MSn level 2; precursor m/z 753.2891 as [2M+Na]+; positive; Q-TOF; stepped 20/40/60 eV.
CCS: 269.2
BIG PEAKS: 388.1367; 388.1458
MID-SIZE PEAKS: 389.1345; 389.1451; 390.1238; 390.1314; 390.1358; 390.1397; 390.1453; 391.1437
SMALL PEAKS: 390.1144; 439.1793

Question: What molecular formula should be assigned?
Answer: C18H24ClN3O3
Question: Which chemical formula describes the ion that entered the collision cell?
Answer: C36H48Cl2N6NaO6+
Question: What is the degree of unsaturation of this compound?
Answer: 8
Question: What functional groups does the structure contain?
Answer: amide; pyridine; aryl chloride
Question: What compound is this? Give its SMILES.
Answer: CCOC1CC(N(C)C(=O)c2ncc(C(N)=O)cc2Cl)C12CCCC2
